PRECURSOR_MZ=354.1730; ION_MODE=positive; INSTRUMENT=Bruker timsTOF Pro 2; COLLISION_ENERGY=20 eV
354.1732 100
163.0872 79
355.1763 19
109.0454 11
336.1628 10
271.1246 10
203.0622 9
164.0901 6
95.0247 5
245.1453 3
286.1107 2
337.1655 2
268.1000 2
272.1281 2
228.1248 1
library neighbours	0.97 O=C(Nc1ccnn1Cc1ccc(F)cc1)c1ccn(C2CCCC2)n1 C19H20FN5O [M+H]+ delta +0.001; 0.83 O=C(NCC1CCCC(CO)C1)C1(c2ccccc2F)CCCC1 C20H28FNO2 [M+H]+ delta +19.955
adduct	[M+H]+
formula	C19H20FN5O
name	1-cyclopentyl-N-{1-[(2-fluorophenyl)methyl]-1H-pyrazol-5-yl}-1H-pyrazole-3-carboxamide
smiles	O=C(Nc1ccnn1Cc1ccccc1F)c1ccn(C2CCCC2)n1
